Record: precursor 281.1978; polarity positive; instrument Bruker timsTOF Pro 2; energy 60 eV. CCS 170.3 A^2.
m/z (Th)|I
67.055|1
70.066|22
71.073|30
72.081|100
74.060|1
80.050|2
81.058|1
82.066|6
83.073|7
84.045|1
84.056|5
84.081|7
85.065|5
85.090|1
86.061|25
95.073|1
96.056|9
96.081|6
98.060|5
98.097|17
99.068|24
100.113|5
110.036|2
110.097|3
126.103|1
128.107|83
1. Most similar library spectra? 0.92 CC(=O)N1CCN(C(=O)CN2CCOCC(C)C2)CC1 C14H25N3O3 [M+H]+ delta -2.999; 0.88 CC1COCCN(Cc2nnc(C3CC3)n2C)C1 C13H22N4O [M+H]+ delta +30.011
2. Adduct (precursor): [M+H]+
3. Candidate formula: C14H24N4O2
4. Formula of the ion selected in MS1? C14H25N4O2+
5. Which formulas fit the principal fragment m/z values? 128.107 C7H14NO+; 98.097 C6H12N+; 96.056 C4H6N3+; 86.061 C4H8NO+; 84.081 C5H10N+; 72.081 C4H10N+; 71.073 C4H9N+; 70.066 C4H8N+
6. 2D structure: [nH]1ccc(=NC(=O)CN2CCOCC(C)C2)n1CCC
